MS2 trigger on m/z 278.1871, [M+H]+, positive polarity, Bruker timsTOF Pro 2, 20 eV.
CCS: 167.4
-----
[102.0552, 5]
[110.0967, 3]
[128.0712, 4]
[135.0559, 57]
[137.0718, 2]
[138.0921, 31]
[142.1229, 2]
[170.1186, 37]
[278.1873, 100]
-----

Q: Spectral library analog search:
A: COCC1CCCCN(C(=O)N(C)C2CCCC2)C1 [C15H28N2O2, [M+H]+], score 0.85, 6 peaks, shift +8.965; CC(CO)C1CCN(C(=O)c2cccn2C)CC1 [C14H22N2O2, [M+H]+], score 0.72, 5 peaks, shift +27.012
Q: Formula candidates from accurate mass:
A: C12H24FN3O3 (-1.2 ppm), C15H23N3O2 (+2.9 ppm), C8H20FN9O (+8.4 ppm); 8 CHNOPSFCl formulas within 10 ppm
Q: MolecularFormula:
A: C15H23N3O2
Q: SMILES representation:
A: CNc1ccc(C(=O)N2CCCCC(COC)C2)cn1
